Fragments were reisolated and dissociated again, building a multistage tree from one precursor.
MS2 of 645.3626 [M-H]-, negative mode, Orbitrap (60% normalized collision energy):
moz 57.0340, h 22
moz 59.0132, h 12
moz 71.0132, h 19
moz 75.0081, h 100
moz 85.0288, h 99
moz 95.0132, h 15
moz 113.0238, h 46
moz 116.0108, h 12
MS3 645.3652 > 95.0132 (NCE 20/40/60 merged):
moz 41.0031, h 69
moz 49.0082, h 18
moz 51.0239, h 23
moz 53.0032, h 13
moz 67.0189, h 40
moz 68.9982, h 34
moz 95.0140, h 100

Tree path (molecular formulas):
C36H53O10- -(C31H50O8)-> C5H3O2-
- Based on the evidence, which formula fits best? C36H54O10
- Annotated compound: Monoglucuronylglycyrrhetinic acid
- Inferred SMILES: CC1(C(=O)O)CCC2(C)CCC3(C)C(=CC(=O)C4C5(C)CCC(OC6OC(C(=O)O)C(O)C(O)C6O)C(C)(C)C5CCC43C)C2C1
- Which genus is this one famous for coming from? Glycyrrhiza
